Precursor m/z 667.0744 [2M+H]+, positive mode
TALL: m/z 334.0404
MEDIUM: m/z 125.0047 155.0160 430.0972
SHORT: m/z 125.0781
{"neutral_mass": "333.0341", "formula": "C12H15NO6S2", "fragments": "155.0160 C7H7O2S+; 125.0047 C6H5OS+", "smiles": "COCc1csc(C(=O)N2CCS(=O)(=O)CC2C(=O)O)c1", "instrument": "Bruker timsTOF Pro 2", "collision_energy": "20 eV", "ccs": "234.5"}
